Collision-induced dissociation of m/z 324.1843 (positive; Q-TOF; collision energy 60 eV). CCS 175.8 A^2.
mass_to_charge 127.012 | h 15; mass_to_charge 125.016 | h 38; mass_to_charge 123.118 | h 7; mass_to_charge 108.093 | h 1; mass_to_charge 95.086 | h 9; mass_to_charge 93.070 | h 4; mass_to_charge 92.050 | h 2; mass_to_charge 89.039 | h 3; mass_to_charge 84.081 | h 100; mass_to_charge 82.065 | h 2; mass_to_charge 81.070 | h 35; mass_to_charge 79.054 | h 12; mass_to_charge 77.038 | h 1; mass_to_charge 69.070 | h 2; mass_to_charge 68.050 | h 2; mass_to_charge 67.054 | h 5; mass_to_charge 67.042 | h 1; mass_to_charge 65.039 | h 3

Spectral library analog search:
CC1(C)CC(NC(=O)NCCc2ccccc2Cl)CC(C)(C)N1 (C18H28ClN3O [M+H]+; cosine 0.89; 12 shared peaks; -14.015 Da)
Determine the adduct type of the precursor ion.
[M+H]+
Neutral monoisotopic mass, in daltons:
323.1764
Anyone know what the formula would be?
C17H26ClN3O
Determine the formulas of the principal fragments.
125.016 C7H6Cl+, 123.118 C9H15+, 95.086 C7H11+, 93.070 C7H9+, 84.081 C5H10N+, 81.070 C6H9+, 79.054 C6H7+, 67.054 C5H7+
Any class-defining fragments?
125.016 = chlorobenzyl; 84.081 = tetrahydropyridinium (piperidine type)
Functional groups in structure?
secondary amine; urea; benzene ring; piperidine; aryl chloride
Propose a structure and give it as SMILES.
CC1(C)CC(NC(=O)NCc2ccccc2Cl)CC(C)(C)N1
